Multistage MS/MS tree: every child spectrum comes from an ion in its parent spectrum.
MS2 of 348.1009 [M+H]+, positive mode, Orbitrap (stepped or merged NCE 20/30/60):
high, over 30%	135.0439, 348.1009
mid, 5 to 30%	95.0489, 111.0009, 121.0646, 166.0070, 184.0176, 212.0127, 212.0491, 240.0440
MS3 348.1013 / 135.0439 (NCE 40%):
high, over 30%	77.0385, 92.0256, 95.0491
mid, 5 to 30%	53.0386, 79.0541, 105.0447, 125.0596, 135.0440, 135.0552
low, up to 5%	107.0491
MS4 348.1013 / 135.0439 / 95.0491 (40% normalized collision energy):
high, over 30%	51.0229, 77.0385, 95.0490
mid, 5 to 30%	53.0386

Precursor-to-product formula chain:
C16H18N3O4S+, minus C8H11N3O2S gives C8H7O2+, minus C2O gives C6H7O+
FORMULA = C16H17N3O4S
SMILES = CCOC(=O)c1cnc(SCC(=O)c2ccc(OC)cc2)nc1N
